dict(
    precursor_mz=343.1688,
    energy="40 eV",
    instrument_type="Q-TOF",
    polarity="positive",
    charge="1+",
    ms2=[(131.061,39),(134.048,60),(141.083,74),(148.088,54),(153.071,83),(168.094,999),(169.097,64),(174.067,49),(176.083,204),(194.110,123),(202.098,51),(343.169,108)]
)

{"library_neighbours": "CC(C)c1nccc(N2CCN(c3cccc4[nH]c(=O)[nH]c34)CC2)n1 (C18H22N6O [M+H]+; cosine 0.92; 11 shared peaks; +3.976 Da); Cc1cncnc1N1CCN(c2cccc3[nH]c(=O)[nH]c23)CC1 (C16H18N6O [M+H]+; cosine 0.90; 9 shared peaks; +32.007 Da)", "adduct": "[M+H]+", "neutral_mass": "342.1604", "formula": "C17H19FN6O", "fragments": "194.110 C10H13FN3+, 176.083 C9H10N3O+, 168.094 C8H11FN3+", "smiles": "CCc1ncnc(N2CCN(c3cccc4[nH]c(=O)[nH]c34)CC2)c1F"}
